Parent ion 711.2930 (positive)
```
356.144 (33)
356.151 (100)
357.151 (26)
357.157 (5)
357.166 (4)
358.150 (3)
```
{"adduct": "[2M+H]+", "neutral_mass": "355.1420", "formula": "C20H21NO5", "instrument": "Bruker timsTOF Pro 2", "collision_energy": "20 eV", "ccs": "263.6"}
